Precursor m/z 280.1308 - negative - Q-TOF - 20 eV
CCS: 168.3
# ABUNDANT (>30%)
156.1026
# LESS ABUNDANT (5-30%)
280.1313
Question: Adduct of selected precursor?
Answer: [M-H]-
Question: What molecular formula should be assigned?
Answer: C13H19N3O4
Question: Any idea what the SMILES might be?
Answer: C(CC(=O)Nc1ccn(CC(=O)O)n1)C1CCOCC1
Question: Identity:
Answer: 2-{3-[3-(oxan-4-yl)propanamido]-1H-pyrazol-1-yl}acetic acid
